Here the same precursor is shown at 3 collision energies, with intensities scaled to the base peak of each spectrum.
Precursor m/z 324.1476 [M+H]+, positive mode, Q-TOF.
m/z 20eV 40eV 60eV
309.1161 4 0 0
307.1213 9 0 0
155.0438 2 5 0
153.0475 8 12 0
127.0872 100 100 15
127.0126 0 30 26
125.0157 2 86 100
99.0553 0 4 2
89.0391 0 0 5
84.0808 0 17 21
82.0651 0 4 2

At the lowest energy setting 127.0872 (C6H11N2O+) is the base peak; at the highest, 125.0157 (C7H6Cl+) is.
1. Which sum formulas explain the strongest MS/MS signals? 153.0475 C9H10Cl+; 127.0872 C6H11N2O+; 125.0157 C7H6Cl+; 84.0808 C5H10N+
2. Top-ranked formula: C16H22ClN3O2
3. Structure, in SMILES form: O=C(N)N1CCC(NC(=O)C(C)Cc2ccccc2Cl)CC1
